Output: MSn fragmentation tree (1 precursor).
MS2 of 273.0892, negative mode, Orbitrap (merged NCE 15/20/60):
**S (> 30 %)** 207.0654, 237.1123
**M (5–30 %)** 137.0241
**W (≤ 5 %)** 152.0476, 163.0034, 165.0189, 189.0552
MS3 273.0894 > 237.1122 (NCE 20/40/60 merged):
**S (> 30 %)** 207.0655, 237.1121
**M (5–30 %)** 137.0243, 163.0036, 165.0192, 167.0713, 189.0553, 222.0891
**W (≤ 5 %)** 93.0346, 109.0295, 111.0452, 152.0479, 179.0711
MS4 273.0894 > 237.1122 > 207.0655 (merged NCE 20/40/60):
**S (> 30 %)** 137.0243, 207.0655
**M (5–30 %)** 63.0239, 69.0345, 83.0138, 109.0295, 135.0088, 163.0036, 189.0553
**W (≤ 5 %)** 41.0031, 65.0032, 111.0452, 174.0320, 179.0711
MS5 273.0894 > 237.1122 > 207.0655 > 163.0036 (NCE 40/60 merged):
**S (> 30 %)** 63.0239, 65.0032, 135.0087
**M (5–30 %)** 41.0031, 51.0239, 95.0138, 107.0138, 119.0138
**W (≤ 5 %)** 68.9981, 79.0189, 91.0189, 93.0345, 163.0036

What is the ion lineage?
C13H18ClO4- -(ClH)-> C13H17O4- -(C2H6)-> C11H11O4- -(C3H8)-> C8H3O4-
ADDUCT: [M+Cl]-
FORMULA: C13H18O4
SMILES: c1(O)c(CC)c(O)cc(OC)c1C(=O)CCC
NAME: Deoxyphomalone
REPORTED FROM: Leptosphaeria etheridgei
